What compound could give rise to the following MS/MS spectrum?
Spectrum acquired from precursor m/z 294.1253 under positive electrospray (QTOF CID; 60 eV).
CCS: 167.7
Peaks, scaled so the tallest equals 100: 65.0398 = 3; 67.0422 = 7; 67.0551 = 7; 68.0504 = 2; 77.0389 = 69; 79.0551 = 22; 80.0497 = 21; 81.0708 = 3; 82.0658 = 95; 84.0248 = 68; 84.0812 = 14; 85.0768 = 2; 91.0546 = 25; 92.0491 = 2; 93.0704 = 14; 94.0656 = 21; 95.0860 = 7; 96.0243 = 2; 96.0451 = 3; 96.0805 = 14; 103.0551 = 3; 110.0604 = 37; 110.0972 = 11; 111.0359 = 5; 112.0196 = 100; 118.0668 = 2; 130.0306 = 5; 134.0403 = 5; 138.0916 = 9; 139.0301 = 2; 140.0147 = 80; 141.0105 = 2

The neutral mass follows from [M+H]+ as 294.1253 - 1.0073 = 293.1180 Da.
Exam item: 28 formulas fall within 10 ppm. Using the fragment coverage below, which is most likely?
C14H16FN3O3 +1.5 ppm, 100%
C10H15N9S +3.1 ppm, 88%
C9H17ClFN7O +4.5 ppm, 99%
C8H17FN7O2P +5.1 ppm, 99%
Rather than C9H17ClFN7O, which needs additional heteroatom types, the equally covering C14H16FN3O3 is selected (+1.5 ppm, RDBE 8).
Fragment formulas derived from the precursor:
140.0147 C6H3FNO2+, loss of C8H14N2O
112.0196 C5H3FNO+, loss of C9H14N2O2
110.0604 C6H8NO+, loss of C8H9FN2O2
94.0656 C6H8N+, loss of C8H9FN2O3
91.0546 C7H7+, loss of C7H10FN3O3
84.0248 C4H3FN+, loss of C10H14N2O3
82.0658 C5H8N+, loss of C9H9FN2O3
80.0497 C5H6N+, loss of C9H11FN2O3
77.0389 C6H5+, loss of C8H12FN3O3
Fragment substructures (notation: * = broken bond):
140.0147 *C(=O)c1cc(F)cnc1O
112.0196 *c1cc(F)cnc1O
110.0604 *CC(=O)NC1(*)CCC1
Pretty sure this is c1nc(O)c(C(=O)NC2CCC(=O)NC23CCC3)cc1F - formula checks out as C14H16FN3O3.
